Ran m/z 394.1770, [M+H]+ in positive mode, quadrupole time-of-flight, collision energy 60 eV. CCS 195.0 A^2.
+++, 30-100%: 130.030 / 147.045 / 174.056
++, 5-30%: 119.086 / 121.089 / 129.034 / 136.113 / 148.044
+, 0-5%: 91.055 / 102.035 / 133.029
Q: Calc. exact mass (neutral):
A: 393.1689
Q: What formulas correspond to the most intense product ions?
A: 174.056 C10H8NO2+, 136.113 C9H14N+, 130.030 C8H4NO+, 129.034 C9H5O+, 119.086 C9H11+
Q: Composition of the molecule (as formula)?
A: C22H23N3O4
Q: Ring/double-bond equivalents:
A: 13
Q: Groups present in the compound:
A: amide; imide; benzene ring
Q: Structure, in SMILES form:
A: O=C1c2ccccc2C(=O)N1C(C)C(=O)NCC(=O)Nc1c(C)cc(C)cc1C
